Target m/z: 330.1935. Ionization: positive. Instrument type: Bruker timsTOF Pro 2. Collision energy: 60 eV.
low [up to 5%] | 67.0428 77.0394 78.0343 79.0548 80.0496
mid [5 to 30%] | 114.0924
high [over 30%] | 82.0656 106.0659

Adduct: [M+H]+
Formula: C17H23N5O2
Smiles: COC1CC(C(=O)Nc2ccn(CCc3ccncc3)n2)N(C)C1
